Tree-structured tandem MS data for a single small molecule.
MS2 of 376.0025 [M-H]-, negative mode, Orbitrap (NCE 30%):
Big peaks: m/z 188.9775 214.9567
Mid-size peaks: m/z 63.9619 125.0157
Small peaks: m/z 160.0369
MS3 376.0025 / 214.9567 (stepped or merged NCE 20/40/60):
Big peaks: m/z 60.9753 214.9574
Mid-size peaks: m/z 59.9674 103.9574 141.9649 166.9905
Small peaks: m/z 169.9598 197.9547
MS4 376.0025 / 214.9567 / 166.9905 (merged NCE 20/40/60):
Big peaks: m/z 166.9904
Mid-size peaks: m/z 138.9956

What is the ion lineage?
C15H10ClF3NO3S-, minus C7H6F3N gives C8H4ClO3S-, minus OS gives C8H4ClO2-
1. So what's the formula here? C15H11ClF3NO3S
2. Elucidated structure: FC(F)(F)c1ccc(NC(=O)CS(=O)(=O)c2ccc(Cl)cc2)cc1
